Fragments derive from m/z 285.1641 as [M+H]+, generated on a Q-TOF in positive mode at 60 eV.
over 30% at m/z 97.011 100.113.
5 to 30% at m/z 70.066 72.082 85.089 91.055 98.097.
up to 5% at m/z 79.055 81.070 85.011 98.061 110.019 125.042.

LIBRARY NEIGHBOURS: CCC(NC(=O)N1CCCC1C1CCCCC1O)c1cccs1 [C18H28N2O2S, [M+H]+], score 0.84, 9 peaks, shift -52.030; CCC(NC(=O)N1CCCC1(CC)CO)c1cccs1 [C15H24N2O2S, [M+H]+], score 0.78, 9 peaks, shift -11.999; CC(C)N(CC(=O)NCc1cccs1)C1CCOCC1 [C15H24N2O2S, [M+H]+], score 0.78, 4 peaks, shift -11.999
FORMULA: C14H24N2O2S
NAME: 3-ethyl-3-(2-hydroxy-2-methylpropyl)-1-[1-(thiophen-3-yl)propan-2-yl]urea
SMILES: CCN(CC(C)(C)O)C(=O)NC(C)Cc1ccsc1
